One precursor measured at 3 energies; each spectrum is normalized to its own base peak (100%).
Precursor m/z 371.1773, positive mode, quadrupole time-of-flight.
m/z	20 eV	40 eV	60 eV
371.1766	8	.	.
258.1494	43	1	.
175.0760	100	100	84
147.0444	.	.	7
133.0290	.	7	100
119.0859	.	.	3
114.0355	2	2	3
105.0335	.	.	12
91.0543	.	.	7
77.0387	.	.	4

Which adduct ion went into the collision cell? [M+H]+. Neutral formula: C21H23FN2O3. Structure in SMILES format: CC1(C)COc2c(C(=O)N3CCC(Oc4ncccc4F)CC3)cccc21.
